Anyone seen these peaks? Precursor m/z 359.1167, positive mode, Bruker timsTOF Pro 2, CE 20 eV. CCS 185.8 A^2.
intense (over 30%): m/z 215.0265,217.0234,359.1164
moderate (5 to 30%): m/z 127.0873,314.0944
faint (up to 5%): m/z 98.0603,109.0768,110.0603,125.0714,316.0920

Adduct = [M+H]+
Neutral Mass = 358.1084
Precursor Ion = C19H20ClN2O3+
Fragments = 314.0944 C18H17ClNO2+, 215.0265 C13H8ClO+, 127.0873 C6H11N2O+
Neutral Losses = CH3NO (formamide (or NH3 + CO)) to 314.0944
Formula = C19H19ClN2O3
Rdbe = 11
Groups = amide; alcohol; benzene ring; piperidine; aryl chloride
Smiles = NC(=O)C1(O)CCN(C(=O)c2cc(-c3ccccc3)ccc2Cl)CC1
